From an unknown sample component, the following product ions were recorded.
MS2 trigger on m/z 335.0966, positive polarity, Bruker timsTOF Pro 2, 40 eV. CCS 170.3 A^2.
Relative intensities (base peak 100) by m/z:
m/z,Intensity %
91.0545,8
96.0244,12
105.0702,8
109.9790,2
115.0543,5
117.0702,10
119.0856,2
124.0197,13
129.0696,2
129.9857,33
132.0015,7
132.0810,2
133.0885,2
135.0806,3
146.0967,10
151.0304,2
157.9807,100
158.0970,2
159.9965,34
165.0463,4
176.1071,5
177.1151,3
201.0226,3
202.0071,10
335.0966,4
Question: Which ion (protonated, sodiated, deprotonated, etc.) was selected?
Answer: [M+H]+
Question: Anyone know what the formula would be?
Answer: C17H16ClFN2O2
Question: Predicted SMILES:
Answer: CC1(c2ccccc2)CN(C(=O)c2cncc(F)c2Cl)CCO1
